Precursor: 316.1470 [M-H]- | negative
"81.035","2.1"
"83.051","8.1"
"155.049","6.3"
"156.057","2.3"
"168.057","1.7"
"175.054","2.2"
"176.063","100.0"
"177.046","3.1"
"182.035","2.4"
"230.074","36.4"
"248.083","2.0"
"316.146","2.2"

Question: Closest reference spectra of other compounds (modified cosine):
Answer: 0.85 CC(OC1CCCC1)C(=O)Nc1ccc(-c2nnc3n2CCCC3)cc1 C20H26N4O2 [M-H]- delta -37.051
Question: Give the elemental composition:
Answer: C17H20FN3O2
Question: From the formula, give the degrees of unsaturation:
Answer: 9
Question: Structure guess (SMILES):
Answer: O=C(Nc1ccc(-n2cccn2)c(F)c1)C(C)OC1CCCC1
Question: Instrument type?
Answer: Bruker timsTOF Pro 2
Question: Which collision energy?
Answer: 40 eV
Question: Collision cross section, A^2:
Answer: 182.4
